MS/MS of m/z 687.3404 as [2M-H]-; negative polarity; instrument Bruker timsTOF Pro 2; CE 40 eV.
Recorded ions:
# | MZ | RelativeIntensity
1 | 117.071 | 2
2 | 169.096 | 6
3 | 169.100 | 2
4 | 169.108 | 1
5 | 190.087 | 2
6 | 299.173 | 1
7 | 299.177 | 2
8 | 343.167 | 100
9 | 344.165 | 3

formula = C19H24N2O4
groups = carboxylic acid; amide; lactam; benzene ring; pyrrolidine
smiles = O=C(O)C1CN(C(=O)CN2CCCCCC2=O)CC1c1ccccc1
